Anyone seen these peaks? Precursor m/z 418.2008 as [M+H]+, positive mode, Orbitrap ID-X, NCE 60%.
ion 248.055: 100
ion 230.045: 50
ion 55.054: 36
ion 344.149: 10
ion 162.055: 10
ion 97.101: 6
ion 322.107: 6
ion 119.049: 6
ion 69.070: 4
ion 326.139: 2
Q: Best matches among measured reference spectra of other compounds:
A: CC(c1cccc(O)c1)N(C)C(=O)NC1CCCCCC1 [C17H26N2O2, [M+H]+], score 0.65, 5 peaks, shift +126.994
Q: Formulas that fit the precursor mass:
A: C18H37ClFNO2S2 (-0.7 ppm), C26H27NO4 (-1.2 ppm), C21H30F3NO2S (-3.4 ppm), C11H28FN9O5S (+4.1 ppm); 53 CHNOPSFCl formulas within 5 ppm
Q: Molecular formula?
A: C26H27NO4
Q: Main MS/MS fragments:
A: 322.107 C19H16NO4+; 230.045 C12H8NO4+; 119.049 C8H7O+; 97.101 C7H13+; 69.070 C5H9+; 55.054 C4H7+
Q: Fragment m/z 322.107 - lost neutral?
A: C7H12
Q: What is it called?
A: 6-(cyclohexylmethyl)-8-(4-methylbenzoyl)-2H,3H,6H,9H-[1,4]dioxino[2,3-g]quinolin-9-one
Q: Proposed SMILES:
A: Cc1ccc(C(=O)c2cn(CC3CCCCC3)c3cc4c(cc3c2=O)OCCO4)cc1
